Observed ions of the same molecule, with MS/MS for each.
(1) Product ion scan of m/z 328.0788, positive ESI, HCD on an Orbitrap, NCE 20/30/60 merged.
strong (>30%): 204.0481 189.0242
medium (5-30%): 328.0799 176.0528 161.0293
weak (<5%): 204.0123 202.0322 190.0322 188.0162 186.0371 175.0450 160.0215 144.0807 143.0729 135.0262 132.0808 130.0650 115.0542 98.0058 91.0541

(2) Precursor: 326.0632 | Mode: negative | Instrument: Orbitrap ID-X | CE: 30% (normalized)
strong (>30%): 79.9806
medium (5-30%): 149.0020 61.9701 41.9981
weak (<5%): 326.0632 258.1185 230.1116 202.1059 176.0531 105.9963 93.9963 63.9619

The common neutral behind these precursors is 327.0715 from 328.0788 as [M+H]+, 327.0705 from 326.0632 as [M-H]-.
Identify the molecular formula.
C13H17N3O3S2
Top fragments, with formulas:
from the [M-H]- precursor, 149.0020 C3H5N2O3S-, 105.9963 C2H4NO2S-, 79.9806 H2NO2S-, 61.9701 NOS-, 41.9981 CNO-
Candidate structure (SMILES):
Cc1ccc(C)n1-c1sccc1C(=O)NCCS(N)(=O)=O
